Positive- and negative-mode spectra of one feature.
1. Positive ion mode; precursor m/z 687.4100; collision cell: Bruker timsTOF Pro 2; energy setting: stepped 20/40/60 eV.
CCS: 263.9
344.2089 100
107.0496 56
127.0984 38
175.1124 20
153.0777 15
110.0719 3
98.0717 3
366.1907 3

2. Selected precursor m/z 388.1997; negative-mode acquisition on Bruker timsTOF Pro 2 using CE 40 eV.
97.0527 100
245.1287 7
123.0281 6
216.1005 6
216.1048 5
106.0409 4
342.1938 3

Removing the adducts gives 343.2014 from 687.4100 as [2M+H]+; 343.2015 from 388.1997 as [M+HCOO]-.
FORMULA: C18H25N5O2
FRAGMENTS: from the [M+HCOO]- precursor, 245.1287 C14H17N2O2-, 216.1048 C13H14NO2-, 106.0409 C5H4N3-, 97.0527 C3H5N4-
SMILES: CCn1cnnc1CNC(=O)NCc1ccc(OC2CCCC2)cc1
